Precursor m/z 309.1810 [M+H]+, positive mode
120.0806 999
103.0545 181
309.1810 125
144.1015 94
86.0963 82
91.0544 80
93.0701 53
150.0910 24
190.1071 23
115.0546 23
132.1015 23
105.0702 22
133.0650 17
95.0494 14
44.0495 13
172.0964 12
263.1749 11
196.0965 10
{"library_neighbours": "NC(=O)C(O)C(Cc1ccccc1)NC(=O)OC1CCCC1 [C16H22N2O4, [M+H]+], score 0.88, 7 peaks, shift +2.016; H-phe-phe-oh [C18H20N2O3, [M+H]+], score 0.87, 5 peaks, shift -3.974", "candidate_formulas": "C16H24N2O4 (+0.4 ppm), C14H26F2N2OS (+1.1 ppm), C11H25ClN6O2 (+3.2 ppm), C17H25FN2S (+4.8 ppm); 12 CHNOPSFCl formulas within 5 ppm", "formula": "C16H24N2O4", "class": "Organic acids and derivatives > Peptidomimetics > Hybrid peptides", "np_class": "Amino acids and Peptides; Small peptides; Dipeptides", "smiles": "CC(C)CC(NC(=O)C(O)C(N)Cc1ccccc1)C(=O)O", "name": "Bestatin", "main_family": "Streptomycetaceae", "instrument": "Orbitrap ID-X", "collision_energy": "NCE 20/30/60 merged"}
